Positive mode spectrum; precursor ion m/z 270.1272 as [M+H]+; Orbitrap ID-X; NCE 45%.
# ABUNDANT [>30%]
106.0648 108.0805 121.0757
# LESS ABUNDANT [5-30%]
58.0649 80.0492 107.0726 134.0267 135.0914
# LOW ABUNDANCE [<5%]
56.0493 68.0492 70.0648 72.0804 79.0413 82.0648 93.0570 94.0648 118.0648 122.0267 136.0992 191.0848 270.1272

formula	C12H19N3O2S
name	N-methyl-N-[1-(pyridin-3-yl)ethyl]pyrrolidine-1-sulfonamide
smiles	CC(c1cccnc1)N(C)S(=O)(=O)N1CCCC1
